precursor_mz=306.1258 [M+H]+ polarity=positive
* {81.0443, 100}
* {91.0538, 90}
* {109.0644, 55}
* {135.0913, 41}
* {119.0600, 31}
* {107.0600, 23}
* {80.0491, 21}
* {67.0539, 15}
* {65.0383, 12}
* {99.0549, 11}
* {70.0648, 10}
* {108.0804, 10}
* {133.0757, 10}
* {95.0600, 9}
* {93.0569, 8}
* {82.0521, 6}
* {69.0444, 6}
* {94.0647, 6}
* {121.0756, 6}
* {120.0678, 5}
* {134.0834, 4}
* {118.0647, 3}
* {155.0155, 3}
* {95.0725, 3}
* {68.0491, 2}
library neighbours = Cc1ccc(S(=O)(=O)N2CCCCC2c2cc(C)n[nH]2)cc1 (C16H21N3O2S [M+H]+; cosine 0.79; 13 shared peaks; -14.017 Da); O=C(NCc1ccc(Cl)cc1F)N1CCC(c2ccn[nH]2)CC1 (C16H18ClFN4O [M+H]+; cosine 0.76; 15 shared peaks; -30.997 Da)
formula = C15H19N3O2S
fragments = 135.0913 C8H11N2+, 91.0538 C7H7+, 81.0443 C4H5N2+
groups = sulfonamide; benzene ring; piperidine; pyrazole
smiles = Cc1cccc(S(=O)(=O)N2CCCCC2c2ccn[nH]2)c1
instrument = Orbitrap ID-X
collision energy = NCE 60
